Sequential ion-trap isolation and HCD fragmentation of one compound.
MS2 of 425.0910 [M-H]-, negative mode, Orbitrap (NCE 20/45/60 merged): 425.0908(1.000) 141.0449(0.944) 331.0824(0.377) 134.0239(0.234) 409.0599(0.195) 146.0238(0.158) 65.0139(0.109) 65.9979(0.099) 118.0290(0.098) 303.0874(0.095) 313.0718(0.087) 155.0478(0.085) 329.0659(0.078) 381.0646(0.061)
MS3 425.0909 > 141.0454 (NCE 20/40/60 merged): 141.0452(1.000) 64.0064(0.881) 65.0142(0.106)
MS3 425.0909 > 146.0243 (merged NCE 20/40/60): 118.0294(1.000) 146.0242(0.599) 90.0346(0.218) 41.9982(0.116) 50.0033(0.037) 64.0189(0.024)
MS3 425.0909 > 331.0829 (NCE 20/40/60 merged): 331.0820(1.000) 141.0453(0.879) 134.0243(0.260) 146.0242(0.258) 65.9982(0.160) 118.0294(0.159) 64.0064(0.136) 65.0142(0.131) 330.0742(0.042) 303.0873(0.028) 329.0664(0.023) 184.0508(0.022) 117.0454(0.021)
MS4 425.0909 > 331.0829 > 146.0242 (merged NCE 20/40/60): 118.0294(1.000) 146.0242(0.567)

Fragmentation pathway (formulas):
C20H17N4O5S- -(C2H6O2S)-> C18H11N4O3-
Q: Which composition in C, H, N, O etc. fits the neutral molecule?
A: C20H18N4O5S
Q: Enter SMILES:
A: c1ccc(OC)c(OC)c1-c1nc2c(c(S(C)(=O)=O)nn2-c2ccccc2)c(=O)[nH]1
Q: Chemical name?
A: 6-(2,3-dimethoxyphenyl)-3-(methylsulfonyl)-1-phenyl-1,5-dihydro-4H-pyrazolo[3,4-d]pyrimidin-4-one
